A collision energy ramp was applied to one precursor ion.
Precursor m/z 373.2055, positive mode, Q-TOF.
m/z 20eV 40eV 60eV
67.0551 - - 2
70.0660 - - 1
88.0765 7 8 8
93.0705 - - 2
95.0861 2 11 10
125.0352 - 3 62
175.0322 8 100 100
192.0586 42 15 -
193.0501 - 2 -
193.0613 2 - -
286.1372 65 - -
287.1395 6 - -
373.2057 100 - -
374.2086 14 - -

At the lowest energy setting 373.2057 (C17H27F2N4O3+) is the base peak; at the highest, 175.0322 (C6H5F2N2O2+) is.
- Ion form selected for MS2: [M+H]+
- Major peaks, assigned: 286.1372 C13H18F2N3O2+, 192.0586 C6H8F2N3O2+, 175.0322 C6H5F2N2O2+, 95.0861 C7H11+
- Identify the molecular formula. C17H26F2N4O3
- Name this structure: 5-(difluoromethoxy)-1-methyl-N-{[1-(morpholin-4-yl)cyclohexyl]methyl}-1H-pyrazole-3-carboxamide
- Structure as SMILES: Cn1nc(C(=O)NCC2(N3CCOCC3)CCCCC2)cc1OC(F)F
